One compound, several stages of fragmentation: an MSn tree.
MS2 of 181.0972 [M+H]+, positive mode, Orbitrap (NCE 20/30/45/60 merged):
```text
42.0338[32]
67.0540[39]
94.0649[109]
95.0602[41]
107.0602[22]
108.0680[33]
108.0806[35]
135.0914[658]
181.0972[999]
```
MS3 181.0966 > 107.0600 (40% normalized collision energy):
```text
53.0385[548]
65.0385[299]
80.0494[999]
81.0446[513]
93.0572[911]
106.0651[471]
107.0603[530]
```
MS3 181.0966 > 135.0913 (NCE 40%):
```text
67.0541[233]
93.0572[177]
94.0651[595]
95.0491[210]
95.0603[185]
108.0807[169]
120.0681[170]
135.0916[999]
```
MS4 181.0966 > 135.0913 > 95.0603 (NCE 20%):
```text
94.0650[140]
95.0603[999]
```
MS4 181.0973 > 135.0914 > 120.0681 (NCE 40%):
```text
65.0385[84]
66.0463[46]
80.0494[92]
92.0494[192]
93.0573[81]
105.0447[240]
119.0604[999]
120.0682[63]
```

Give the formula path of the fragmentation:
C9H13N2O2+ -(C3H6O2)-> C6H7N2+
C9H13N2O2+ -(CH2O2)-> C8H11N2+ -(C3H4)-> C5H7N2+
C9H13N2O2+ -(CH2O2)-> C8H11N2+ -(CH3)-> C7H8N2+
Formula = C9H12N2O2
Smiles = OC(=O)C1CCCc2nn(C)cc21
